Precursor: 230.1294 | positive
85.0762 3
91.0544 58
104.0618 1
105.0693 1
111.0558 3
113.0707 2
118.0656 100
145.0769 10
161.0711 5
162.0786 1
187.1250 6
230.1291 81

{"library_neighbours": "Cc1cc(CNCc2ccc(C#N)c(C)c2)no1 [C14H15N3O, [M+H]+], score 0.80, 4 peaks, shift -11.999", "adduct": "[M+H-CH3OH]+", "candidate_formulas": "C7H19N9S (-0.3 ppm), C14H19N3O2 (+2.3 ppm), C9H19F4N3O (+7.3 ppm); 8 CHNOPSFCl formulas within 10 ppm", "formula": "C14H19N3O2", "fragments": "118.0656 C8H8N+, 91.0544 C7H7+", "rdbe": "7", "smiles": "COCc1ccc(CNc2nnc(C(C)C)o2)cc1", "instrument": "Bruker timsTOF Pro 2", "collision_energy": "20 eV", "ccs": "155.5"}
